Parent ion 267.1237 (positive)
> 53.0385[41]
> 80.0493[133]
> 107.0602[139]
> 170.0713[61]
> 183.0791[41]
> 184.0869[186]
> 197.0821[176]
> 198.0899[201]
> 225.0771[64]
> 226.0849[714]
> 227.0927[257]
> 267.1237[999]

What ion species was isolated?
[M+H]+
Possible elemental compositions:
C7H15F5N4O (-0.7 ppm), C7H18N6O3S (+1.2 ppm), C15H14N4O (-1.3 ppm), C7H16ClFN8 (-2.3 ppm), C10H14F4N4 (+3.6 ppm); 11 CHNOPSFCl formulas within 5 ppm
Empirical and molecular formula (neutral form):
C15H14N4O
Exercise: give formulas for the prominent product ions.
227.0927 C12H11N4O+, 226.0849 C12H10N4O+, 198.0899 C11H10N4+
Which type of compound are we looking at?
Amines
Identify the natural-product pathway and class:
Alkaloids; Nicotinic acid alkaloids
Report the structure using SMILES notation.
Cc1ccnc2c1NC(=O)c1cccnc1N2C1CC1
What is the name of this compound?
2-cyclopropyl-7-methyl-2,4,9,15-tetrazatricyclo[9.4.0.03,8]pentadeca-1(15),3(8),4,6,9,11,13-heptaen-10-ol
Known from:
Stachybotrys chartarum, Corynandra viscosa
MS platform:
Orbitrap ID-X, MSn scans merged into one pseudo-MS2
Which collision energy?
NCE 20/40/45/60 merged
